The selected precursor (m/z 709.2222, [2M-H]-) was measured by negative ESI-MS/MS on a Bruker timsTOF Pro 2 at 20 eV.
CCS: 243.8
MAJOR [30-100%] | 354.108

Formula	C16H16F3N3O3
